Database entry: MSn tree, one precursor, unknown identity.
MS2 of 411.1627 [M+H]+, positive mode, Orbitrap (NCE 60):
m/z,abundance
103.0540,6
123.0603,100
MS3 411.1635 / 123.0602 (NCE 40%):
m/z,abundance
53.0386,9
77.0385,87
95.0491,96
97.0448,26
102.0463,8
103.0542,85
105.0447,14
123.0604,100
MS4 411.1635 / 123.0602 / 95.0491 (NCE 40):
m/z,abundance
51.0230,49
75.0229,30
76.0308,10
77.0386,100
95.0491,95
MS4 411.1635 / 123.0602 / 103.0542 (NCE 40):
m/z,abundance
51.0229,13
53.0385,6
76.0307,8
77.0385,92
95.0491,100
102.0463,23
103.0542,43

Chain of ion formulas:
C22H21F2N4O2+, minus C14H13FN4O2 gives C8H8F+, minus FH gives C8H7+
Q: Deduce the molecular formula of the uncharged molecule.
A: C22H20F2N4O2
Q: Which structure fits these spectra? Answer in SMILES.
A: Cc1cc(CNC(=O)c2cc(C(=O)NCc3ccc(F)c(C)c3)ncn2)ccc1F
